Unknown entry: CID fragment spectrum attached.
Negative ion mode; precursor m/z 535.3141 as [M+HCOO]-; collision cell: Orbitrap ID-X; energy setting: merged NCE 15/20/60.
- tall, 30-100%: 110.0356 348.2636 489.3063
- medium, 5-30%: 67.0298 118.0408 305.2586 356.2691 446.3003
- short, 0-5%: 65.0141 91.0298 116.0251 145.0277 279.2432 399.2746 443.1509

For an [M+HCOO]- ion, the uncharged species has mass 535.3141 - 44.9982 = 490.3159 Da.
Formula: C26H42N4O5, +0.8 ppm, RDBE 8 (one of 44 candidates at 5 ppm).
Subformula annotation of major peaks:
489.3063 C26H41N4O5-, loss of formic acid from the adduct (CH2O2)
356.2691 C22H34N3O-, loss of C5H9NO6
348.2636 C20H34N3O2-, loss of C7H9NO5
118.0408 C6H4N3-, loss of C21H39NO7
110.0356 C4H4N3O-, loss of C23H39NO6
Assign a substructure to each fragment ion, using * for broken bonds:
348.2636 *n1ccc(NC(=O)CCCCCCCCCCCCCCC)nc1=O
110.0356 *Nc1ccn(*)c(=O)n1
Identified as Sapacitabine (C26H42N4O5); SMILES: CCCCCCCCCCCCCCCC(=O)Nc1ccn(C2OC(CO)C(O)C2C#N)c(=O)n1
Name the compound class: Pyrimidine 2-deoxyribonucleosides
